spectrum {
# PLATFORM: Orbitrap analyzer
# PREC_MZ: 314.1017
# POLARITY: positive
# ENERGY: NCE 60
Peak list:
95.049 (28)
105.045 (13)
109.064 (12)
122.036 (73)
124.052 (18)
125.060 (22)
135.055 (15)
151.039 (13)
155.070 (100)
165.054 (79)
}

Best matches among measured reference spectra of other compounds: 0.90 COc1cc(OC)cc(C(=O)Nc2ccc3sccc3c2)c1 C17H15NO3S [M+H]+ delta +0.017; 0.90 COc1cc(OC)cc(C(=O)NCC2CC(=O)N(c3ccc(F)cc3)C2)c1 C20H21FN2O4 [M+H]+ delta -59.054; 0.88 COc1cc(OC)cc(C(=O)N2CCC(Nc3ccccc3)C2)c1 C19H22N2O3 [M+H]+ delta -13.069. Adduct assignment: [M+H]+. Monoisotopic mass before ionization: 313.0950. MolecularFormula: C17H15NO5. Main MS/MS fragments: 165.054 C9H9O3+, 122.036 C7H6O2+, 95.049 C6H7O+. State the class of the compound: Isocoumarans. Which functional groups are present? lactone; amide; methoxy; benzene ring. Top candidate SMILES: c1(C(=O)Nc2ccc3c(c2)COC3=O)cc(OC)cc(OC)c1.
